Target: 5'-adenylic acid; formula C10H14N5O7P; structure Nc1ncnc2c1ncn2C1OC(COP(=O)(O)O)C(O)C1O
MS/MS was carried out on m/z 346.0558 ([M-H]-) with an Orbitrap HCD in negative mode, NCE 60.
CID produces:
(134.0465, 22.6), (107.0357, 2.5), (96.9690, 19.4), (78.9584, 100.0)
